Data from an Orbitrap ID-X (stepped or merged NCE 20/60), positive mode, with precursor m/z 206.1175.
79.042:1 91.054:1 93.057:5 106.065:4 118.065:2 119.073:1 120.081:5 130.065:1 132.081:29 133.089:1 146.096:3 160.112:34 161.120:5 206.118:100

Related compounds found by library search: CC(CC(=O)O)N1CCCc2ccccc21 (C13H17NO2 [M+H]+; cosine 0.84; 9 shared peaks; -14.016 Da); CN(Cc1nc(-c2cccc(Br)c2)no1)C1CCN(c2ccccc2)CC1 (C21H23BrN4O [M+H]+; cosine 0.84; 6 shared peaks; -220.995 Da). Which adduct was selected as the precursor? [M+H]+. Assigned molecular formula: C12H15NO2. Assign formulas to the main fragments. 161.120 C11H15N+, 160.112 C11H14N+, 132.081 C9H10N+. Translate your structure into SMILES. O=C(O)C1(c2cccnc2)CCCCC1.
